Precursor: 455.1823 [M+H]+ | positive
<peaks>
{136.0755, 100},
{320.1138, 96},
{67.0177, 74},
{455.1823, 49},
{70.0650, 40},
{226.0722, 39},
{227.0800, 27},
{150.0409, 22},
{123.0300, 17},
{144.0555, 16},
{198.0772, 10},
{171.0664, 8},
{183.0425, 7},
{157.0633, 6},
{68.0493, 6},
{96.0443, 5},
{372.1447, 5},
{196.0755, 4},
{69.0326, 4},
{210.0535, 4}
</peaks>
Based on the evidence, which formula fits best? C25H22N6O3. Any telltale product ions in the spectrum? 70.0650 = pyrrolinium (proline/pyrrolidine immonium). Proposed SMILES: CC#CC(=O)N1CCC(n2c(=O)n(-c3ccc(Oc4ccccc4)cc3)c3c(N)ncnc32)C1. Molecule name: Tirabrutinib. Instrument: Orbitrap ID-X, MSn scans merged into one pseudo-MS2. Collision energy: stepped or merged NCE 20/40/45/60.
